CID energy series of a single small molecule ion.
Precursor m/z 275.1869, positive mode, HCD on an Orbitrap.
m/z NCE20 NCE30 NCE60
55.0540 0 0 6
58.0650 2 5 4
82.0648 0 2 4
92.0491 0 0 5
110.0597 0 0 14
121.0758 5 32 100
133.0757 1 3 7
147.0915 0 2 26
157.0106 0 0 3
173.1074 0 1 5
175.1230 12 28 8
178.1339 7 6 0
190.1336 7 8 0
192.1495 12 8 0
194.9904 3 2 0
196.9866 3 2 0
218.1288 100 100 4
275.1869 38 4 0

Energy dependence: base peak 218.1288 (C12H16N3O+) at low CE -> 121.0758 (C7H9N2+) at high CE.
1. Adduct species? [M+H]+
2. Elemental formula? C15H22N4O
3. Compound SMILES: Cc1cccc(N2CCC(NC(=O)NC3CC3)CC2)n1
